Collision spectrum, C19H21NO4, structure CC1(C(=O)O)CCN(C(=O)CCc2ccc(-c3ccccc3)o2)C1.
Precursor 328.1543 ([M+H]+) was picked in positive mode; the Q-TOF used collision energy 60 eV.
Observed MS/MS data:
77.0388 | 18 C6H5+ / 84.0809 | 36 C5H10N+ / 105.0339 | 23 C7H5O+ / 127.0549 | 36 C10H7+ / 128.0625 | 100 C10H8+ / 129.0699 | 46 C10H9+ / 157.0655 | 84 C11H9O+
Collision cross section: 180.8
